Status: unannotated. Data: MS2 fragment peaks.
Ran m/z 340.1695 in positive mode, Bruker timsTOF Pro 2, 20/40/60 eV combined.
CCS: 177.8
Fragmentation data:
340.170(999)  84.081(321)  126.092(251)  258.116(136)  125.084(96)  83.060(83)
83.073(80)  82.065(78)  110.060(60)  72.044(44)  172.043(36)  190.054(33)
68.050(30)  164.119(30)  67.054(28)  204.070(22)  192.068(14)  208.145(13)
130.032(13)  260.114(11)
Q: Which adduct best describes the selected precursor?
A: [M+H]+
Q: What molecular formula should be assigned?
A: C16H25N3O3S
Q: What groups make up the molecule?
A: amide; piperidine; imidazole
Q: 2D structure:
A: c1cnc(C)n1C1CCCN(C(=O)CS(=O)(=O)C2CCCC2)C1
